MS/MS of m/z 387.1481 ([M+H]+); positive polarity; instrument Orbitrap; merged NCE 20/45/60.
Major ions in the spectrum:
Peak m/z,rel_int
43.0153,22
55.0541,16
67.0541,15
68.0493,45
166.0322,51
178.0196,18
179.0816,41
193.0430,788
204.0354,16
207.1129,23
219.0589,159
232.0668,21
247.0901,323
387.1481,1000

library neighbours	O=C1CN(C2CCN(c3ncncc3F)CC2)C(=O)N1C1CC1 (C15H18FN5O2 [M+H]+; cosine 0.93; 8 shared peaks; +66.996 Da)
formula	C19H22N4O3S
precursor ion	C19H23N4O3S+
smiles	COc1ccc2sc(N3CCC(N4CC(=O)N(C5CC5)C4=O)CC3)nc2c1
